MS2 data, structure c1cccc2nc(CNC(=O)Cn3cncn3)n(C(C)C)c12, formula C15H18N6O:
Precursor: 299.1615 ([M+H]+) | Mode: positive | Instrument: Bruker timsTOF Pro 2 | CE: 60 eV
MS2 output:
**HIGH (> 30 %)** 131.061 [C8H7N2+]
**MID (5–30 %)** 104.050 / 119.061 [C7H7N2+] / 77.039 [C6H5+] / 146.072 [C8H8N3+] / 110.035 [C4H4N3O+]
**LOW (≤ 5 %)** 92.050 / 133.076 [C8H9N2+]
CCS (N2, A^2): 170.0
